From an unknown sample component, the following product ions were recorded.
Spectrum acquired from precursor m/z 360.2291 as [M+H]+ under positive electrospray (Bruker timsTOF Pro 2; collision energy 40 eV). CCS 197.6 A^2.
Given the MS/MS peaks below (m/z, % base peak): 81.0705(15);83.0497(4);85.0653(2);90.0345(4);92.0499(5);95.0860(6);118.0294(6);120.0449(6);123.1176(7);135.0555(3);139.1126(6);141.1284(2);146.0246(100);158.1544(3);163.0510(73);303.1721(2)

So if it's [M+H]+, the molecule itself is 360.2291 - 1.0073 = 359.2218 Da.
Accurate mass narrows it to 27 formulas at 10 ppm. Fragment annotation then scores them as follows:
C15H32F3N3OS 0.0 ppm, 73%
C13H29N9OS +0.7 ppm, 97%
C20H29N3O3 +2.6 ppm, 100%
C15H30ClN7O +5.0 ppm, 92%
Top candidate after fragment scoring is C20H29N3O3 at +2.6 ppm with RDBE 8.
Diagnostic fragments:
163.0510 C8H7N2O2+, loss of C12H23NO
146.0246 C8H4NO2+, loss of C12H26N2O
123.1176 C9H15+, loss of C11H15N3O3
95.0860 C7H11+, loss of C13H19N3O3
81.0705 C6H9+, loss of C14H21N3O3
Substructures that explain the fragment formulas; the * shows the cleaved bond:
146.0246 *C(=O)Nc1cccc(C(*)=O)c1
81.0705 *CC(*)CC(C)C
The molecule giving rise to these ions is CC(C)CC1CC(NC(=O)Nc2cccc(C(=O)NC3CC3)c2)CCO1 (C20H29N3O3).
